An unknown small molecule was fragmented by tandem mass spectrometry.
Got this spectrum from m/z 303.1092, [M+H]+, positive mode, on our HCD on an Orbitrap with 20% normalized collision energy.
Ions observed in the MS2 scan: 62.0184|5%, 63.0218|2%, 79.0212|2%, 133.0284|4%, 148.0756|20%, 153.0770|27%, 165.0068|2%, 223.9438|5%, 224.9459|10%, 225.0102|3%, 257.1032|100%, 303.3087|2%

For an [M+H]+ ion, the uncharged species has mass 303.1092 - 1.0073 = 302.1019 Da.
23 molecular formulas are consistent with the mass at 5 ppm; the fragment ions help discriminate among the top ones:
C11H23FO4S2 -0.8 ppm, 75%
C14H14N4O4 +1.4 ppm, 84%
C11H15FN4O5 -2.4 ppm, 85%
C14H22O3S2 +2.9 ppm, 75%
C9H15ClN8O2 +4.2 ppm, 84%
Tied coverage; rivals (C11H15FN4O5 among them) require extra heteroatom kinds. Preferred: C14H14N4O4, +1.4 ppm, RDBE 10.
Reading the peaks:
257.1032 C13H13N4O2+, loss of formic acid (or H2O + CO) (CH2O2)
153.0770 C6H9N4O+, loss of C8H6O3
148.0756 C9H10NO+, loss of C5H5N3O3
133.0284 C8H5O2+, loss of C6H10N4O2
Taken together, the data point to O=C(O)C1c2ccccc2OCCN1C(=O)Cn1nccn1 (C14H14N4O4).
